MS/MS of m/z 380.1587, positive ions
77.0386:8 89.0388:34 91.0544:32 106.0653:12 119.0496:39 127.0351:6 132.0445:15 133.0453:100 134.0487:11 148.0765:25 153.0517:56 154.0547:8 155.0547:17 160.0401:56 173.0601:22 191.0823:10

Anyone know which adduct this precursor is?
[M+H]+
Exact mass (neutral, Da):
379.1508
Formula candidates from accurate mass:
C14H23F6N3S (-0.7 ppm), C19H20F3N3O2 (+1.7 ppm), C11H27F2N5O3S2 (-2.4 ppm), C11H24F3N5O4S (+3.5 ppm), C17H22FN5O2S (+9.5 ppm); 93 CHNOPSFCl formulas within 10 ppm
Chemical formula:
C19H20F3N3O2
Write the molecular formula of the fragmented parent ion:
C19H21F3N3O2+
Q: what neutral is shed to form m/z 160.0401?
C10H15F3N2
What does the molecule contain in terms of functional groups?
amide, urea, benzene ring, trifluoromethyl
Structure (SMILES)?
CNC(=O)c1cccc(CNC(=O)NC(C)c2ccc(C(F)(F)F)cc2)c1
Proper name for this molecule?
N-methyl-3-[({[(1R)-1-[4-(trifluoromethyl)phenyl]ethyl]carbamoyl}amino)methyl]benzamide
Which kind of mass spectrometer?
Bruker timsTOF Pro 2
CE:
60 eV
Collision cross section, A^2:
177.6
